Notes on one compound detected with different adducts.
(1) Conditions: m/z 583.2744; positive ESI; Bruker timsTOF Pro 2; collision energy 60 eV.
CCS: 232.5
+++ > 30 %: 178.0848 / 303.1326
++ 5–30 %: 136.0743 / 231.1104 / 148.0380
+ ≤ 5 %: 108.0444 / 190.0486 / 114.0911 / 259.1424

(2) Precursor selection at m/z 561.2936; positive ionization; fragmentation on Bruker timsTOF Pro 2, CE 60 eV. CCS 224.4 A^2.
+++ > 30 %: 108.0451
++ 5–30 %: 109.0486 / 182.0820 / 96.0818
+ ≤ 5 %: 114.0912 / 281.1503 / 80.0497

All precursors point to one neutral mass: 280.1426 from 583.2744 as [2M+Na]+, 280.1432 from 561.2936 as [2M+H]+.
Proposed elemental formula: C14H20N2O4
Q: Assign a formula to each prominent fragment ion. from the [2M+Na]+ precursor, 303.1326 C14H20N2NaO4+, 231.1104 C11H16N2NaO2+, 178.0848 C8H13NNaO2+, 148.0380 C6H7NNaO2+, 136.0743 C6H11NNaO+
Which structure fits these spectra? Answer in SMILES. Cn1cccc1C(=O)N(CCC(=O)O)CC1CCCO1
